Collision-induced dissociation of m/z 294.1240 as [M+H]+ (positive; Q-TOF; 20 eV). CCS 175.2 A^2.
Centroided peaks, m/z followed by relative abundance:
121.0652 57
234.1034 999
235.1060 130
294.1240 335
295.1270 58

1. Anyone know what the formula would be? C17H15N3O2
2. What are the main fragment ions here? 234.1034 C15H12N3+, 121.0652 C8H9O+
3. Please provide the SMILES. COC(C(=O)Nc1ccc2nccnc2c1)c1ccccc1
